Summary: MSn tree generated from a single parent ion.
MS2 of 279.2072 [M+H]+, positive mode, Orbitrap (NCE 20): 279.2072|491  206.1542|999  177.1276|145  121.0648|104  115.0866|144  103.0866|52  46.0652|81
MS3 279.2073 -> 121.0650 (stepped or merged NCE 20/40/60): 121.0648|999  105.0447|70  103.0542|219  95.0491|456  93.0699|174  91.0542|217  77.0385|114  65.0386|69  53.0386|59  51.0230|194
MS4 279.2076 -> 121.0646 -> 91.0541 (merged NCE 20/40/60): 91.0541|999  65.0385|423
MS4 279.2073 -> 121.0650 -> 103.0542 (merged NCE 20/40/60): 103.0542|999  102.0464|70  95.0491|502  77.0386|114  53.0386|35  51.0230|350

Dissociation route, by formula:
C16H27N2O2+ -(C8H18N2O)-> C8H9O+ -(CH2O)-> C7H7+
C16H27N2O2+ -(C8H18N2O)-> C8H9O+ -(H2O)-> C8H7+
Q: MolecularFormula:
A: C16H26N2O2
Q: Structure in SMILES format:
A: CCCCOc1cccc(CCNCC(=O)N(C)C)c1
Q: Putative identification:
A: Evenamide
